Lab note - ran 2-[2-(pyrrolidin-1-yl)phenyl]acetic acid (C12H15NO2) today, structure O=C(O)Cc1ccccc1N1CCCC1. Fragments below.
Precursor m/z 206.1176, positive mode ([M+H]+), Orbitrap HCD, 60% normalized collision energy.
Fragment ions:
BIG PEAKS: 118.065, 160.112, 91.054
MID-SIZE PEAKS: 146.096, 158.096, 117.057, 130.065
SMALL PEAKS: 132.081, 144.081, 109.065, 145.089, 147.104
